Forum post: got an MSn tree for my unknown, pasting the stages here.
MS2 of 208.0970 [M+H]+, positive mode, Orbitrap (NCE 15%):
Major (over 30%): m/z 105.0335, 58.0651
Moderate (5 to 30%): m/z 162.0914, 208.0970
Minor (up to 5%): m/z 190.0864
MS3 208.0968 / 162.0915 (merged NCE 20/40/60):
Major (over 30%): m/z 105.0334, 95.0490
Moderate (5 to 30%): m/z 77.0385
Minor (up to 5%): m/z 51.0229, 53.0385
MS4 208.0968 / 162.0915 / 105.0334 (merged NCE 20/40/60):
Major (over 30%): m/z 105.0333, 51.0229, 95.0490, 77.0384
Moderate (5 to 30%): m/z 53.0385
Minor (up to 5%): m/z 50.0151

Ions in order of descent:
C11H14NO3+, minus CH2O2 gives C10H12NO+, minus C3H7N gives C7H5O+
Which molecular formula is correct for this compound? C11H13NO3
Name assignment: N-benzoyl-2-methylalanine
Structure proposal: N(C(=O)c1ccccc1)C(C)(C)C(=O)O
